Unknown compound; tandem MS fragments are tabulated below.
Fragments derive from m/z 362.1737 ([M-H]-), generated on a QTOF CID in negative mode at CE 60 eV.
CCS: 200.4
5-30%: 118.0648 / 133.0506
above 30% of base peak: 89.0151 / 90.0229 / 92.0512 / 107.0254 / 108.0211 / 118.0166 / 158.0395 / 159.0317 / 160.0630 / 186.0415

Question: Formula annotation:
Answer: C19H21N7O
Question: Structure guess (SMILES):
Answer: Cc1ccc(C2CCN(C(=O)Nc3ccc(-n4nccn4)nc3)CC2)cn1
